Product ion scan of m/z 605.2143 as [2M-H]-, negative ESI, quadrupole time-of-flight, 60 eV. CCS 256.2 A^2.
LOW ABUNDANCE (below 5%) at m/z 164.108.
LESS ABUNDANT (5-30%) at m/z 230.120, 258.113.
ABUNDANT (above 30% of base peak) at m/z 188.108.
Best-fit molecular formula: C16H17NO5
Which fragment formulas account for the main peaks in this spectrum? 258.113 C15H16NO3-; 230.120 C14H16NO2-
What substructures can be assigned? carboxylic acid; amide; benzene ring; furan
Structure, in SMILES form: CC(C)OCc1cccc(NC(=O)c2cc(C(=O)O)co2)c1
